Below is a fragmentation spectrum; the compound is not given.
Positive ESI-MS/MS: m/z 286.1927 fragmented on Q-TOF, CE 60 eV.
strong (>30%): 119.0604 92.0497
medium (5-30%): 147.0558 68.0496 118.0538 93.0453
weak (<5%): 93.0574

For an [M+H-H2O]+ ion, the uncharged species has mass 286.1927 + 17.0033 = 303.1960 Da.
Only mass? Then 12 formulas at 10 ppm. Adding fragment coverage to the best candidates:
C15H30NO3P -1.1 ppm, 50%
C17H25N3O2 +4.3 ppm, 100%
C10H22FN9O +9.4 ppm, 100%
Tied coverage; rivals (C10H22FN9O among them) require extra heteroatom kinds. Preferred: C17H25N3O2, +4.3 ppm, RDBE 7.
Fragment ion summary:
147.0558 C8H7N2O+, loss of C9H17N
119.0604 C7H7N2+, loss of C10H17NO
118.0538 C7H6N2+, loss of C10H18NO
93.0574 C6H7N+, loss of C11H17N2O
93.0453 C5H5N2+, loss of C12H19NO
68.0496 C4H6N+, loss of C13H18N2O
Rough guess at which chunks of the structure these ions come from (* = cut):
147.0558 *C(=O)c1cnc(C2CC2)nc1
119.0604 *c1cnc(C2CC2)nc1
118.0538 *c1cnc(C2CC2)nc1
68.0496 *NCC(*)(C)C
Assigned: 2-cyclopropyl-N-[2-(1-hydroxycyclopentyl)-2-methylpropyl]pyrimidine-5-carboxamide / C17H25N3O2 / CC(C)(CNC(=O)c1cnc(C2CC2)nc1)C1(O)CCCC1
